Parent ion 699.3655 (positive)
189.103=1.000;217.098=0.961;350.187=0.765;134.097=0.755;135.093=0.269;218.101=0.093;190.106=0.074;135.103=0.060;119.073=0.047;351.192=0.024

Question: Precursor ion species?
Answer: [2M+H]+
Question: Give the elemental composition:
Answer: C21H23N3O2
Question: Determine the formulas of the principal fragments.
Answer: 350.187 C21H24N3O2+, 217.098 C12H13N2O2+, 189.103 C11H13N2O+, 135.093 C8H11N2+, 134.097 C9H12N+
Question: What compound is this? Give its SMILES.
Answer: C1(=O)CC(C(=O)N2CCCc3ncccc32)CN1c1ccc(CC)cc1
Question: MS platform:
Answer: Bruker timsTOF Pro 2
Question: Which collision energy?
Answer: 60 eV
Question: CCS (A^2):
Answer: 265.7
